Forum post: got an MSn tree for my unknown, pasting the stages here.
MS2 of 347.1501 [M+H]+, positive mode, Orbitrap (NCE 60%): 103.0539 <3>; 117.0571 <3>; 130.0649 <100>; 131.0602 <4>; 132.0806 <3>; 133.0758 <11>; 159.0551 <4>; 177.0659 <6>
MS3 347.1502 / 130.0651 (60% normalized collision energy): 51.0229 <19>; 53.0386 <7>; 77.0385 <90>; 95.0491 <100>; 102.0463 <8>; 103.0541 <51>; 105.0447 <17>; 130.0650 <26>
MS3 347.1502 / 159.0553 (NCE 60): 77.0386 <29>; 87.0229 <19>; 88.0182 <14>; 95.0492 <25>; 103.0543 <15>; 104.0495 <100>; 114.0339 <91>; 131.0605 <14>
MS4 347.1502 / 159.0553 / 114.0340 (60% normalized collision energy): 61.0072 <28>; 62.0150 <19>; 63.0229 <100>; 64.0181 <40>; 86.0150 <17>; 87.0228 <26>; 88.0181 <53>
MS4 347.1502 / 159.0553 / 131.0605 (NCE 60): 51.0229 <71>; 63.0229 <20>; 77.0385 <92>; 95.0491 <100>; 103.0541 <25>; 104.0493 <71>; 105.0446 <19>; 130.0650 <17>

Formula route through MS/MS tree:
C20H19N4O2+, minus C11H11N3O2 gives C9H8N+
C20H19N4O2+, minus C11H12N2O gives C9H7N2O+, minus CH3NO gives C8H4N+
C20H19N4O2+, minus C11H12N2O gives C9H7N2O+, minus CO gives C8H7N2+
1. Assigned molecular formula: C20H18N4O2
2. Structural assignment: CNC(=O)c1cc2cc(NC(=O)Cc3c[nH]c4ccccc34)ccc2[nH]1
